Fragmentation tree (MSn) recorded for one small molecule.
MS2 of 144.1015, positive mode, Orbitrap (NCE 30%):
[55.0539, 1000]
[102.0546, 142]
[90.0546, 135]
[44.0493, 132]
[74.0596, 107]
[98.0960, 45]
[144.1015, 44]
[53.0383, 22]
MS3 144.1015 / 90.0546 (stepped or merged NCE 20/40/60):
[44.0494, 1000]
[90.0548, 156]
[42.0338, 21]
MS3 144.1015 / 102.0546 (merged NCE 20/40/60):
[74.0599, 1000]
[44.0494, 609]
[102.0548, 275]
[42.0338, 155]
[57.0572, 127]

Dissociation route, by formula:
C7H14NO2+, minus C4H6 gives C3H8NO2+
C7H14NO2+, minus C3H6 gives C4H8NO2+
Q: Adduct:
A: [M+H]+
Q: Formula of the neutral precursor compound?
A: C7H13NO2
Q: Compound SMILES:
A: CN(CC(=O)O)C1CCC1
